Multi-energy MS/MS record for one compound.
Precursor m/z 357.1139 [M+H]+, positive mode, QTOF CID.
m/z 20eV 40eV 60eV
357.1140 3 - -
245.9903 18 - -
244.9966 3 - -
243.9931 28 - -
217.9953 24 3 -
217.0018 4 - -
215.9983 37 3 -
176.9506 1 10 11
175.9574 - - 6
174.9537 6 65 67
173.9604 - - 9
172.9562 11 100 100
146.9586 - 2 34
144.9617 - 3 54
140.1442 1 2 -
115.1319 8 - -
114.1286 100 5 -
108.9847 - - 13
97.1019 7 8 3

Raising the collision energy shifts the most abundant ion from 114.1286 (C7H16N+) to 172.9562 (C7H3Cl2O+).
Question: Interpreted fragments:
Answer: 243.9931 C10H8Cl2NO2+; 215.9983 C9H8Cl2NO+; 172.9562 C7H3Cl2O+; 144.9617 C6H3Cl2+; 114.1286 C7H16N+; 108.9847 C6H2Cl+
Question: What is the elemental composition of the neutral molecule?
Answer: C17H22Cl2N2O2
Question: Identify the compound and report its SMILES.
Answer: CC(NC(=O)c1cccc(Cl)c1Cl)C(=O)NC1CCCCCC1
